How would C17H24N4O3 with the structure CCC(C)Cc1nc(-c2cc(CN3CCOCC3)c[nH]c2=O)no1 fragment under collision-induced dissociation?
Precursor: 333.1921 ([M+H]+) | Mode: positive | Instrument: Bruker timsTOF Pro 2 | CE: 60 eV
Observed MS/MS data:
88.0764 100
120.0564 95
148.0510 90
93.0455 66
105.0452 28
78.0344 26
80.0502 21
71.0864 20
121.0404 19
70.0660 14
133.0399 11
122.0715 10
CCS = 192.4
